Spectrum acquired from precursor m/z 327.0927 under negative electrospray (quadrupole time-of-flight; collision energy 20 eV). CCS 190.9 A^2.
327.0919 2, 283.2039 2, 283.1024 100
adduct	[M-H]-
formula	C16H16N4O2S
fragments	283.1024 C15H15N4S-
smiles	Cc1cnc(C=Cc2cc(C(=O)O)c3cnn(C(C)C)c3n2)s1
